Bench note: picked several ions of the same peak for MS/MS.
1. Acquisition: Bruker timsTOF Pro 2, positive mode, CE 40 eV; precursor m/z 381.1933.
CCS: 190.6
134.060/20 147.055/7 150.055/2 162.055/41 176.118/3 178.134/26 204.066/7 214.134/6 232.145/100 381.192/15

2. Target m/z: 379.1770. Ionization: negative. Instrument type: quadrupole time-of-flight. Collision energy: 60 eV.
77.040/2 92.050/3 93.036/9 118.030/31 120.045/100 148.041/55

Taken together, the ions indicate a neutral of 380.1860 from 381.1933 as [M+H]+; 380.1843 from 379.1770 as [M-H]-.
{"formula": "C21H24N4O3", "fragments": "from the [M-H]- precursor, 148.041 C8H6NO2-; 120.045 C7H6NO-; 118.030 C7H4NO-; 93.036 C6H5O-", "smiles": "O=C(CCN1C(=O)COc2ccccc21)Nc1cnccc1N1CCCCC1"}
